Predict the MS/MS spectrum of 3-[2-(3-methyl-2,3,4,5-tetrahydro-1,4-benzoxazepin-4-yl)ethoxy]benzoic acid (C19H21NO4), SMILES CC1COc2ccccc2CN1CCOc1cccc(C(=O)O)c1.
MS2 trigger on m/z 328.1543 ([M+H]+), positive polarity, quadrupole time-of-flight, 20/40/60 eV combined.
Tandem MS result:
- ≤ 5 %: 70.0660 [C4H8N+]; 77.0394 [C6H5+]; 107.0495 [C7H7O+]; 121.0290 [C7H5O2+]; 147.0445 [C9H7O2+]; 149.0963 [C10H13O+]; 186.0917 [C12H12NO+]; 220.0975 [C12H14NO3+]
- 5–30 %: 84.0816 [C5H10N+]; 91.0547 [C7H7+]; 121.0654 [C8H9O+]; 204.1025 [C12H14NO2+]
- > 30 %: 222.1131 [C12H16NO3+]; 328.1549 [C19H22NO4+]
CCS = 178.0
